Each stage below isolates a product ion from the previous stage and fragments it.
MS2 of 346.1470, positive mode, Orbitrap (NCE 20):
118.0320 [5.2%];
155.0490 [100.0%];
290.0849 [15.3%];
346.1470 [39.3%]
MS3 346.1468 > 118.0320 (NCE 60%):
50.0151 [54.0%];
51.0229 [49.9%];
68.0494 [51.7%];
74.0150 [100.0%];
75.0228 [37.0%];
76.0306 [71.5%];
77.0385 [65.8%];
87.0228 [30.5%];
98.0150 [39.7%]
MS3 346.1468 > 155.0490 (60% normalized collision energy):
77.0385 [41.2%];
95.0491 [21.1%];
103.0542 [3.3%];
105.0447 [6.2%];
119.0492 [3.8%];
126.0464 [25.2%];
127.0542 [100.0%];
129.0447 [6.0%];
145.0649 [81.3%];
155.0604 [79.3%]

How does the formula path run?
C19H24NO3S+ -(C15H16O2)-> C4H8NOS+
C19H24NO3S+ -(C8H17NO2S)-> C11H7O+
Question: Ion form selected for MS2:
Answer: [M+H]+
Question: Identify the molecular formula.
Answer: C19H23NO3S
Question: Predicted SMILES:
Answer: CC(C)(C)S(=O)(=O)C1CCN(C(=O)c2ccc3ccccc3c2)C1
